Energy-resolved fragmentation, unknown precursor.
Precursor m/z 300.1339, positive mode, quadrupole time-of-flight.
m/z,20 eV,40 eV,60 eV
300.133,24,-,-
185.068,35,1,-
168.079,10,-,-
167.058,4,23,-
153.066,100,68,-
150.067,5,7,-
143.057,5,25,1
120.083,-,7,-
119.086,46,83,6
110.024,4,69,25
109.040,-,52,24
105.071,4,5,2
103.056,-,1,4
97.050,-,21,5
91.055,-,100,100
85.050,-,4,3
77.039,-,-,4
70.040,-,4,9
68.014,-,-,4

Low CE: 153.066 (C7H9N2O2+) most intense. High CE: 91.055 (C7H7+) most intense.
adduct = [M+H]+
fragments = 153.066 C7H9N2O2+; 110.024 C5H4NO2+; 109.040 C5H5N2O+; 91.055 C7H7+
formula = C16H17N3O3
smiles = Cc1ccccc1C1C(=O)NCCN1C(=O)c1ncoc1C
